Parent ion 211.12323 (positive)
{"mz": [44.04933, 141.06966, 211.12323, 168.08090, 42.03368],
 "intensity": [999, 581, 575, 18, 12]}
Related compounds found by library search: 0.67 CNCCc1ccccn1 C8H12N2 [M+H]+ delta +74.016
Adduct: [M+H]+
Monoisotopic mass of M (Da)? 210.1157
Molecular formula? C14H14N2
What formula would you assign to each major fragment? 141.06966 C11H9+; 44.04933 C2H6N+
Class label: Naphthalenes
Inferred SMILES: c1ccc2c(CC3=NCCN3)cccc2c1
Proposed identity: naphazoline
Instrument: Orbitrap ID-X
Collision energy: 45% (normalized)
